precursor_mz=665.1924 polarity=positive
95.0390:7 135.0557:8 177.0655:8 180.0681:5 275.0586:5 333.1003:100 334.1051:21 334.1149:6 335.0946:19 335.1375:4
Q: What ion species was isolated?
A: [2M+H]+
Q: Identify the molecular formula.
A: C17H17ClN2O3
Q: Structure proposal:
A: c1ccc(Cl)c(C2CN(C(=O)c3cc[nH]c(=O)c3)C(C)CO2)c1
Q: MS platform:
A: Bruker timsTOF Pro 2
Q: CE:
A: 60 eV
Q: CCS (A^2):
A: 244.6
